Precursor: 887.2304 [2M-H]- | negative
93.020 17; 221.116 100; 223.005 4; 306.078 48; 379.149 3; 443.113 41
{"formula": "C17H19F3N6O3S", "fragments": "221.116 C9H13N6O-", "smiles": "CC(C)CC(NS(=O)(=O)Cc1cccc(C(F)(F)F)c1)c1nc(-c2nnc[nH]2)no1", "instrument": "Bruker timsTOF Pro 2", "collision_energy": "40 eV", "ccs": "276.9"}
